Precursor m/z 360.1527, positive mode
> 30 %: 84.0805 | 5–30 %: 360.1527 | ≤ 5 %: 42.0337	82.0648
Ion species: [M+H]+. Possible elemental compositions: C16H20F3N3O3 (-0.7 ppm), C14H25N5O2S2 (+1.3 ppm), C13H21F4N3O4 (-3.9 ppm); 38 CHNOPSFCl formulas within 5 ppm. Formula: C16H20F3N3O3. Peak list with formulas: 84.0805 C5H10N+. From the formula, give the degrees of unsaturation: 7. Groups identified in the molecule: amide; tertiary amine; piperazine; pyrrolidine; furan; trifluoromethyl. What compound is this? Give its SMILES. CN1CCCC1C(=O)N1CCN(C(=O)c2ccoc2C(F)(F)F)CC1. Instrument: Orbitrap ID-X. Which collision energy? stepped or merged NCE 20/30/60.
